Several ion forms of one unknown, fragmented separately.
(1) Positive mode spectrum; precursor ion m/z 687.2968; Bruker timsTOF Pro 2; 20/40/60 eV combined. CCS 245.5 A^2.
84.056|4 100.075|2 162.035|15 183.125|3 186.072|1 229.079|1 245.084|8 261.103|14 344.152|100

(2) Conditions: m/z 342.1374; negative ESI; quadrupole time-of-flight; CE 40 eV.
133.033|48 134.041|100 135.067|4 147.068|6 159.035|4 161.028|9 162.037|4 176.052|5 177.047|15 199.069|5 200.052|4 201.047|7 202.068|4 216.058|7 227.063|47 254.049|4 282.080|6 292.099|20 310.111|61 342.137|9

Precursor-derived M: 343.1448 from 687.2968 as [2M+H]+; 343.1447 from 342.1374 as [M-H]-.
Q: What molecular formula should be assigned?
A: C17H18FN5O2
Q: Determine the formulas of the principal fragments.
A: from the [2M+H]+ precursor, 344.152 C17H19FN5O2+; 261.103 C14H14FN2O2+; 162.035 C9H5FNO+; 84.056 C3H6N3+
Q: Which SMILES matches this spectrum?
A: COC1CC(c2nncn2C)N(C(=O)c2cc3c(F)cccc3[nH]2)C1
